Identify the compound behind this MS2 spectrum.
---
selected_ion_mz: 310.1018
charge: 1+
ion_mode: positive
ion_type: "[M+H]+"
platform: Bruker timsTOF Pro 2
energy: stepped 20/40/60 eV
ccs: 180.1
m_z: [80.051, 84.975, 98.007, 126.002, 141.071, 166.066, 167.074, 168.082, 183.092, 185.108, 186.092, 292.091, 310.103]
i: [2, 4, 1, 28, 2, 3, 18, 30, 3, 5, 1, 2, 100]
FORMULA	C17H15N3OS
NAME	3-methyl-N-[phenyl(pyridin-3-yl)methyl]-1,2-thiazole-4-carboxamide
SMILES	Cc1nscc1C(=O)NC(c1ccccc1)c1cccnc1
